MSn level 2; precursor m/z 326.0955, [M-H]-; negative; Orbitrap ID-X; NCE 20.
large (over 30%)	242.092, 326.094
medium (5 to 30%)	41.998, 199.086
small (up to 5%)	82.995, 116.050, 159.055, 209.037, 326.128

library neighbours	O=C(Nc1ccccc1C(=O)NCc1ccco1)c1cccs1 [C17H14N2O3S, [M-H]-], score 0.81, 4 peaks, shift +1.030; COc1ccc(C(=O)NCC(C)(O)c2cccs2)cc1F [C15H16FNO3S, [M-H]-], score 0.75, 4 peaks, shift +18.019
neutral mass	327.1041
formula	C17H17N3O2S
precursor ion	C17H16N3O2S-
class	Indolecarboxylic acids and derivatives
groups	amide; benzene ring; indole; thiophene
smiles	O=C(NCCCNC(=O)c1cccs1)c1cc2ccccc2[nH]1
